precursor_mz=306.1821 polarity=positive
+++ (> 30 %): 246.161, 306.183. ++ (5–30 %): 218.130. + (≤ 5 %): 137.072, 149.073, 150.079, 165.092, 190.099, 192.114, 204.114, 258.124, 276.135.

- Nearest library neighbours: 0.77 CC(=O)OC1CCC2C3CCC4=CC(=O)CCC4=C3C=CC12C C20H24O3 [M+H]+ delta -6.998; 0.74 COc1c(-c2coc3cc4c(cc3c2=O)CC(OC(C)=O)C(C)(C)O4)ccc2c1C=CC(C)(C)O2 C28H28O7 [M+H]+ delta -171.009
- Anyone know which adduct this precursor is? [M+H]+
- Formula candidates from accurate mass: C16H23N3O3 (+2.9 ppm), C16H23F4N (-6.0 ppm), C10H24N7O2P (+6.3 ppm), C16H26ClF2N (+8.6 ppm); 16 CHNOPSFCl formulas within 10 ppm
- Which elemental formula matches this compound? C16H23N3O3
- Calculated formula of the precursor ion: C16H24N3O3+
- Which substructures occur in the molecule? carboxylic acid, methoxy, piperidine, pyrimidine
- Candidate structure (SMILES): c1(C)nc(C2CC2)nc(N2CCCC(C)(C(=O)O)C2)c1OC
- MS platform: Bruker timsTOF Pro 2
- CE: 20/40/60 eV combined
- CCS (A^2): 170.3
